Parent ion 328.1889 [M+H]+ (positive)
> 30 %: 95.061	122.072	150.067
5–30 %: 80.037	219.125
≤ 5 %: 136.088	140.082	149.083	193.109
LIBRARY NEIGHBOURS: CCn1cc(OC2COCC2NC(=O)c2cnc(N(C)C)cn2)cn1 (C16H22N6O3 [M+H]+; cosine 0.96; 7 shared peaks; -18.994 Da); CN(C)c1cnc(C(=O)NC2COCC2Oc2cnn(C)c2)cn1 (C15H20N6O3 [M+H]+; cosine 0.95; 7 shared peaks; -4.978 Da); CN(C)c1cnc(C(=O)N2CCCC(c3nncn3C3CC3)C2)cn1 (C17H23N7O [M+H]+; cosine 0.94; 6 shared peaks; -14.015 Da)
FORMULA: C16H21N7O
PRECURSOR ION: C16H22N7O+
FRAGMENTS: 150.067 C7H8N3O+, 122.072 C6H8N3+, 95.061 C5H7N2+
SMILES: Cc1nccc(N2CCN(C(=O)c3cnc(N(C)C)cn3)CC2)n1
NAME: N,N-dimethyl-5-[4-(2-methylpyrimidin-4-yl)piperazine-1-carbonyl]pyrazin-2-amine
INSTRUMENT: Bruker timsTOF Pro 2
COLLISION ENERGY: 40 eV
CCS: 187.7
